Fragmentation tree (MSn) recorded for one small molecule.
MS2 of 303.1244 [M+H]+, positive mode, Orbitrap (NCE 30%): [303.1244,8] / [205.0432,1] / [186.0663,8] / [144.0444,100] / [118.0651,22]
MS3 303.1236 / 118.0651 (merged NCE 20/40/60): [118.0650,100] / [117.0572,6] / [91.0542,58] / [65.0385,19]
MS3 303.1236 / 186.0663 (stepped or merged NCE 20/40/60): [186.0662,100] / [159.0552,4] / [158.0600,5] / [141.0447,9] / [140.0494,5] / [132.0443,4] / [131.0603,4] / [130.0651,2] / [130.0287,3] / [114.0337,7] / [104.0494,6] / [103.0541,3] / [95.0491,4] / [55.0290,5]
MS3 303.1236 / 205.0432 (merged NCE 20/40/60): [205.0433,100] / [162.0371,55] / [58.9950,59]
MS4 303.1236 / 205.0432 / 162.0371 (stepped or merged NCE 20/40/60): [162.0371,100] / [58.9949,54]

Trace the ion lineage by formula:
C18H15N4O+, minus C10H7N3O gives C8H8N+
C18H15N4O+, minus C8H7N gives C10H8N3O+
Neutral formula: C18H14N4O. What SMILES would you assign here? O=C(Nc1cn[nH]c1-c1ccccc1)c1ccc2[nH]ccc2c1.
